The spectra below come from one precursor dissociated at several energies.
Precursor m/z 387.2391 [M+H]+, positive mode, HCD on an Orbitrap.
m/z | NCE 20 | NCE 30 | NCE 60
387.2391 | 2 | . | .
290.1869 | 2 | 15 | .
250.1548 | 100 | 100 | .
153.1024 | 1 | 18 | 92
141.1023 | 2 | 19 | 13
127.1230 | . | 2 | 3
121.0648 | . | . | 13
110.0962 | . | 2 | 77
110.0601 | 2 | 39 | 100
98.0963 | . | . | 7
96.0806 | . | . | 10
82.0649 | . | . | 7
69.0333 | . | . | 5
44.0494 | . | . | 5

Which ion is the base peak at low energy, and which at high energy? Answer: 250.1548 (C13H20N3O2+) and 110.0601 (C6H8NO+), respectively.
{"fragments": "290.1869 C16H24N3O2+; 250.1548 C13H20N3O2+; 153.1024 C8H13N2O+; 141.1023 C7H13N2O+; 121.0648 C8H9O+; 110.0962 C7H12N+; 110.0601 C6H8NO+", "formula": "C21H30N4O3", "smiles": "Cc1nc(CN2CCC(CNC(=O)NCc3cccc(CO)c3)CC2)oc1C"}
